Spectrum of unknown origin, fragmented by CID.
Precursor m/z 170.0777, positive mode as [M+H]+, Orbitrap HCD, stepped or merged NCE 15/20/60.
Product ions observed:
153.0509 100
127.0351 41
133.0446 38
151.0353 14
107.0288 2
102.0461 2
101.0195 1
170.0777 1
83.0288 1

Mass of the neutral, [M+H]+ basis: 170.0777 - 1.0073 = 169.0704 Da
No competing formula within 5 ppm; C9H9F2N fits at +0.7 ppm with RDBE 5.
Interpretation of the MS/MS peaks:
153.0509 C9H7F2+, loss of ammonia (H3N)
133.0446 C9H6F+, loss of FH4N
127.0351 C7H5F2+, loss of C2H5N
Give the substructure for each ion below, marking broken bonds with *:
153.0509 *C1CC1c1ccc(F)c(F)c1
127.0351 *C(*)c1ccc(F)c(F)c1
The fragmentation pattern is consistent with c1(F)cc(C2CC2N)ccc1F, formula C9H9F2N.
